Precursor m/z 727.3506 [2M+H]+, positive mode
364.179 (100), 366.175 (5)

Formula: C19H26ClN3O2
Instrument: Bruker timsTOF Pro 2
Collision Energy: 20 eV
Ccs: 257.7
